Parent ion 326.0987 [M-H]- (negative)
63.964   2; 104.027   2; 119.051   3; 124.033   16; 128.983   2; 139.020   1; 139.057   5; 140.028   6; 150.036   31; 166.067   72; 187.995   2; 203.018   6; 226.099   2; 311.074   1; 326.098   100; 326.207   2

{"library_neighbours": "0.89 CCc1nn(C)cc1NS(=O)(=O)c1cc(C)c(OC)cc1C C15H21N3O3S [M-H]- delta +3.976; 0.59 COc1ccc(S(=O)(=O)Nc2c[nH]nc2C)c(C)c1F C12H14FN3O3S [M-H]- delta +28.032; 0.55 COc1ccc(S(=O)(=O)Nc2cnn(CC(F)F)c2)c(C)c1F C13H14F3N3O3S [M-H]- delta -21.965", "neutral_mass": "327.1053", "formula": "C14H18FN3O3S", "rdbe": "7", "smiles": "CCc1nn(C)cc1NS(=O)(=O)c1ccc(OC)c(F)c1C", "instrument": "Bruker timsTOF Pro 2", "collision_energy": "20/40/60 eV combined", "ccs": "174.6"}
